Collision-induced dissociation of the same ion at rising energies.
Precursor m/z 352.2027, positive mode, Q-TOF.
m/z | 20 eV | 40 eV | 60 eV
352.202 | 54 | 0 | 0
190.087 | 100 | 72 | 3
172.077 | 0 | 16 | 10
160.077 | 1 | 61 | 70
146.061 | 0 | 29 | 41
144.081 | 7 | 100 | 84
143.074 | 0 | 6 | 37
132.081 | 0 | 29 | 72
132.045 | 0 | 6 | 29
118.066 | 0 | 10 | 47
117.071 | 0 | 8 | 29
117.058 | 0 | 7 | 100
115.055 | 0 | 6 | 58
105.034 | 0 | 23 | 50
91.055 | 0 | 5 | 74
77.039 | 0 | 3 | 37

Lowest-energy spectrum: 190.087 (C11H12NO2+) on top. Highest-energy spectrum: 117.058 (C8H7N+) on top.
Question: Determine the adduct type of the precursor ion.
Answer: [M+H]+
Question: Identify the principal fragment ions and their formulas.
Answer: 190.087 C11H12NO2+; 172.077 C11H10NO+; 160.077 C10H10NO+; 146.061 C9H8NO+; 144.081 C10H10N+; 143.074 C10H9N+; 132.081 C9H10N+; 132.045 C8H6NO+
Question: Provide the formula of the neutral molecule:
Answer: C21H25N3O2
Question: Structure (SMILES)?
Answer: c1cccc(N2CCN(C(=O)c3ccccc3N3CCOCC3)CC2)c1
